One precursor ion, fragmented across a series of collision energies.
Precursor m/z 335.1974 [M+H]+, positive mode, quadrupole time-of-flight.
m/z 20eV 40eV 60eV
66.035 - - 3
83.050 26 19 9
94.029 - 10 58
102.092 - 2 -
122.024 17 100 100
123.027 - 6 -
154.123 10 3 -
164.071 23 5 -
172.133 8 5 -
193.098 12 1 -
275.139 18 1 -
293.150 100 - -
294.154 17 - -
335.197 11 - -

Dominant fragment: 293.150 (C15H21N2O4+) at low energy, 122.024 (C6H4NO2+) at high energy.
Q: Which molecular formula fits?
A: C18H26N2O4
Q: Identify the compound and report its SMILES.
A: CCC1CN(C(=O)c2cccnc2OC(C)C)CC2(CCOC2)O1
